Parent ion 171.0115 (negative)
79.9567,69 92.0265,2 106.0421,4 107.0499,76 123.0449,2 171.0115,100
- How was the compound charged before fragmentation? [M-H]-
- Top-ranked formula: C7H8O3S
- Write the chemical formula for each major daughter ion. 79.9567 O3S-
- Compound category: Benzene and substituted derivatives / Benzenesulfonic acids and derivatives
- Structural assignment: Cc1ccc(S(=O)(=O)O)cc1
- Which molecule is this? P-toluenesulfonic acid
- Which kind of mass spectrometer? Orbitrap ID-X, MSn scans merged into one pseudo-MS2
- Energy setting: merged NCE 20/40/45/60
